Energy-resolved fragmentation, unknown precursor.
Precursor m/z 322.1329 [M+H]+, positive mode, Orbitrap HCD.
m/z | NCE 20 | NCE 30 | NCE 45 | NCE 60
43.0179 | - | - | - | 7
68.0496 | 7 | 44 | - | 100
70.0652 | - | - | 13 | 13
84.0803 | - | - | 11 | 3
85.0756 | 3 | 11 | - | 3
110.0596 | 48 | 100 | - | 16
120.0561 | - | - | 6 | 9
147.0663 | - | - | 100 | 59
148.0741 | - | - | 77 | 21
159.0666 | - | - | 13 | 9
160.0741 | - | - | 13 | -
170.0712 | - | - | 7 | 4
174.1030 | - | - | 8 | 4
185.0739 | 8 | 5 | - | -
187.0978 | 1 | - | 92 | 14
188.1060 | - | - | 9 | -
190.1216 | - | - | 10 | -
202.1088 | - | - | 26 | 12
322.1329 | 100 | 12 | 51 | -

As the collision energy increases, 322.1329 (C14H20N5O2S+) gives way to 68.0496 (C4H6N+) as the dominant ion.
Base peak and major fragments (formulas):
110.0596 C6H8NO+, 85.0756 C4H9N2+, 84.0803 C5H10N+, 70.0652 C4H8N+, 68.0496 C4H6N+
Provide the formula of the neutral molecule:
C14H19N5O2S
Proposed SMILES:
Cc1nnsc1C(=O)N1CCN(Cc2c(C)noc2C)CC1
